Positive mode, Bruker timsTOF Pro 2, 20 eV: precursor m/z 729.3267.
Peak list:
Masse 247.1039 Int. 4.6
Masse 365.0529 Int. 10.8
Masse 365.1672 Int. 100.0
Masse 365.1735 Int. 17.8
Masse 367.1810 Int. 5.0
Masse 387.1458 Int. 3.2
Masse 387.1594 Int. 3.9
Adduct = [2M+H]+
Formula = C19H22F2N2O3
Precursor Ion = C38H45F4N4O6+
Fragments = 365.1672 C19H23F2N2O3+
